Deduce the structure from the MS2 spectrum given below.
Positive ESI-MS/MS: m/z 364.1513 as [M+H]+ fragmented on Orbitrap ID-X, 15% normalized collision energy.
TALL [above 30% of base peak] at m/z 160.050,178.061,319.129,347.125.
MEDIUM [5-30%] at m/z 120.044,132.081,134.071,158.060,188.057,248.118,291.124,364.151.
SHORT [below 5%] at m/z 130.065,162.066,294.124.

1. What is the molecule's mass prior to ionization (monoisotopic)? 363.1444
2. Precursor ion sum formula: C18H18N7O2+
3. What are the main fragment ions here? 347.125 C18H15N6O2+, 319.129 C17H15N6O+, 188.057 C8H6N5O+, 158.060 C10H8NO+, 132.081 C9H10N+, 130.065 C9H8N+, 120.044 C7H6NO+
4. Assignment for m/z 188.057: C8H6N5O+
5. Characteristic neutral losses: H3N (ammonia) to 347.125; CH3NO (formamide (or NH3 + CO)) to 319.129
6. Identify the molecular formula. C18H17N7O2
7. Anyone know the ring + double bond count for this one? 14
8. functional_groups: amide; benzene ring
9. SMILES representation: NC(=O)C1Cc2ccccc2CN1C(=O)c1cccc(-n2nnnc2N)c1
